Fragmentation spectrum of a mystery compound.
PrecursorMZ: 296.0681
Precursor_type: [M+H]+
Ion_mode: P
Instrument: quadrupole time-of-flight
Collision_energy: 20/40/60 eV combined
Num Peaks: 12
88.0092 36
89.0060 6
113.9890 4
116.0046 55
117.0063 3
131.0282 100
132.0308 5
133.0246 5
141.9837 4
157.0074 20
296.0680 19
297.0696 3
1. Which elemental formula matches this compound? C10H12F3N3O2S
2. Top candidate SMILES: C1C(CNC(=O)Nc2ncc(OC)s2)C1C(F)(F)F
